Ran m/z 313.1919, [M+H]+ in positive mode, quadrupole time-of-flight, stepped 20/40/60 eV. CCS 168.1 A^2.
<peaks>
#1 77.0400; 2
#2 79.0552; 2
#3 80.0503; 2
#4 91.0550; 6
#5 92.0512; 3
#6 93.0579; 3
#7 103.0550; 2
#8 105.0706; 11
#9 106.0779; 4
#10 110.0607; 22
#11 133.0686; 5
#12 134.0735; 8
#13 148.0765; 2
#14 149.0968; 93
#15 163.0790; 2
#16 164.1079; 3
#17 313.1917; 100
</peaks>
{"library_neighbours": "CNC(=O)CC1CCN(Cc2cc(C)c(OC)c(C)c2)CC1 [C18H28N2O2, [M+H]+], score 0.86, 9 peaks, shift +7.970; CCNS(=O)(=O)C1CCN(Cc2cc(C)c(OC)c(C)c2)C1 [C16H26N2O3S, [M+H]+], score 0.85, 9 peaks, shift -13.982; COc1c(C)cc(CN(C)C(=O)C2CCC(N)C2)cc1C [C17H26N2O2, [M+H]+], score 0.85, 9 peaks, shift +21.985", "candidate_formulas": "C16H25FN2O3 (-1.0 ppm), C19H24N2O2 (+2.7 ppm), C14H22F2N6 (-8.9 ppm); 25 CHNOPSFCl formulas within 10 ppm", "formula": "C19H24N2O2", "precursor_ion": "C19H25N2O2+", "diagnostic_ions": "91.0550 = benzyl/tropylium", "groups": "methoxy; secondary amine; benzene ring; pyridine", "smiles": "COc1c(C)cc(CNC2CCOC2c2cccnc2)cc1C"}
